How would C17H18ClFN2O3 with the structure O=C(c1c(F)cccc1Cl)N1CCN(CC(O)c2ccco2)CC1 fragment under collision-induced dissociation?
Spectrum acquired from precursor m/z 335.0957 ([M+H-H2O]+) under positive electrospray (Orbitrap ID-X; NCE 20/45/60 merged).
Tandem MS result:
peak_mz      INTENSITY
=========================
136.0755     7
138.9942     10
156.9849     100
178.1099     9
200.0272     4
226.0433     18
253.0536     3
292.0541     4
335.0956     80
